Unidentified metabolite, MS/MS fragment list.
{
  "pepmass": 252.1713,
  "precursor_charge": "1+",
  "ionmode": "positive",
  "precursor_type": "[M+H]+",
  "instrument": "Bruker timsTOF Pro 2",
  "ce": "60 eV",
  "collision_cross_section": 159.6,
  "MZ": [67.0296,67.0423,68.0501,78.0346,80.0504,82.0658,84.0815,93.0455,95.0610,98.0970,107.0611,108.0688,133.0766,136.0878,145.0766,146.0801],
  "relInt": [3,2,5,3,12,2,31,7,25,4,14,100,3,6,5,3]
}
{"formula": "C13H21N3O2", "smiles": "Cc1ccnc(CN2CC(CO)OC(C)(C)C2)n1"}
